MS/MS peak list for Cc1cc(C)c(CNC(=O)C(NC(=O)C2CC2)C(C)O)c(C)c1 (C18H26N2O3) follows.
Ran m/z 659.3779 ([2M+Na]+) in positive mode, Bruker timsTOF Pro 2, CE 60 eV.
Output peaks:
341.183 100
323.173 10
297.160 8
297.146 6
133.104 4
192.064 3
Ion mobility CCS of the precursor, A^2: 265.7
